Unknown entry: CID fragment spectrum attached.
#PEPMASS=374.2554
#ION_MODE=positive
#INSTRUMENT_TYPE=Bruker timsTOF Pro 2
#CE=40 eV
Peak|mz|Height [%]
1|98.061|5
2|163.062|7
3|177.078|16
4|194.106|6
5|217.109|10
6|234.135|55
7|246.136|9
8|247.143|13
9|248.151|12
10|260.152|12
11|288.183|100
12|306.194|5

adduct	[M+H]+
formula	C20H31N5O2
groups	amide, aniline nitrogen, piperidine, pyrrolidine
smiles	C=CCn1c(C(=O)N2CCCC2)nnc1N1CCC(OC2CCCC2)CC1
